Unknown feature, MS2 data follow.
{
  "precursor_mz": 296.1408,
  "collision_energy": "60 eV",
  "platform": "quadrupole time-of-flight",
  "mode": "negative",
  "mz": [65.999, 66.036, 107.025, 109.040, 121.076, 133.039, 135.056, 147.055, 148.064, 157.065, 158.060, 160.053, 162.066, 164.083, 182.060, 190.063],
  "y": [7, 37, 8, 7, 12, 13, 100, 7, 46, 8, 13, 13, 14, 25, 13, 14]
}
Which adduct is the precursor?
[M-H]-
Anyone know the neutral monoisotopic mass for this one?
297.1477
For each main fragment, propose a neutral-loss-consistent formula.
164.083 C8H10N3O-; 148.064 C8H8N2O-; 135.056 C7H7N2O-
Which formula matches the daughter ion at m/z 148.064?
C8H8N2O-
From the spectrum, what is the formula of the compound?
C17H19N3O2
Unsaturation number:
10
State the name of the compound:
N-[(2-cyclopropyl-6-oxo-1,6-dihydropyrimidin-4-yl)methyl]-2,3-dimethylbenzamide
Report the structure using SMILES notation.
Cc1cccc(C(=O)NCc2cc(=O)[nH]c(C3CC3)n2)c1C
